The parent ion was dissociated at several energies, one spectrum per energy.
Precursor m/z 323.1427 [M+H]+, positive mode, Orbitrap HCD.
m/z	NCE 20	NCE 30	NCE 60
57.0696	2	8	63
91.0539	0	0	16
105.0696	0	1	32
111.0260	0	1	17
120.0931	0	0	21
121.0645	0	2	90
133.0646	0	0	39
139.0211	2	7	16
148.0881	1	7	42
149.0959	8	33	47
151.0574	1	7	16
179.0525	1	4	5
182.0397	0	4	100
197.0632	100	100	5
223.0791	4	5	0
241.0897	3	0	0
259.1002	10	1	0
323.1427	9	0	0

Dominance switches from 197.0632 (C10H13O2S+) to 182.0397 (C9H10O2S+) across the collision energy range.
Q: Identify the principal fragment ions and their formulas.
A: 197.0632 C10H13O2S+; 182.0397 C9H10O2S+; 151.0574 C9H11S+; 149.0959 C10H13O+; 148.0881 C10H12O+; 139.0211 C7H7OS+; 121.0645 C8H9O+; 120.0931 C9H12+
Q: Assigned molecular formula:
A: C16H22N2O3S
Q: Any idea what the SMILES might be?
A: CCOc1ccc(C(C)(C)C)cc1S(=O)(=O)n1ccc(C)n1
